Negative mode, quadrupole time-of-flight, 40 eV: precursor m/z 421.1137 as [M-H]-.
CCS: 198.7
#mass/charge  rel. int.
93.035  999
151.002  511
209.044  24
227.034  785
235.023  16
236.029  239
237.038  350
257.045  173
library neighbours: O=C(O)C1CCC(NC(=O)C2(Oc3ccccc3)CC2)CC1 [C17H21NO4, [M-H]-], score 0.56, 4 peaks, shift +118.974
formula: C22H19FN4O2S
fragments: 227.034 C14H8FS-, 151.002 C8H4FS-, 93.035 C6H5O-
rdbe: 15
smiles: O=C(NCc1nnc2n1CCC2)c1sc2cccc(F)c2c1COc1ccccc1
